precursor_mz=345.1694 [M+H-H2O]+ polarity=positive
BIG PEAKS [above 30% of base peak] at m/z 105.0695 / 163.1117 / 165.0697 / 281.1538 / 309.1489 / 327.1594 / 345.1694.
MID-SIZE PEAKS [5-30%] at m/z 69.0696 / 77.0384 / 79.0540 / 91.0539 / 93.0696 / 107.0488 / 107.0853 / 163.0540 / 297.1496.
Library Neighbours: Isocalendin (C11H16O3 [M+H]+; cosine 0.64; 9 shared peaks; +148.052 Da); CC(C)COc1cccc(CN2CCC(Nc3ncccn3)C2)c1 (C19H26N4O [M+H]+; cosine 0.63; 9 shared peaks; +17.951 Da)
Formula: C20H26O6
Neutral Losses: H2O (water) to 327.1594; H4O2 (two waters) to 309.1489
Np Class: Terpenoids; Diterpenoids
Smiles: C=C1C(=O)C23CC1CC(O)C2C12COC(O)C1C(C)(C)CCC2OC3=O
Name: Nodosin
Instrument: Orbitrap ID-X, MSn scans merged into one pseudo-MS2
Collision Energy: merged NCE 20/30/40/60
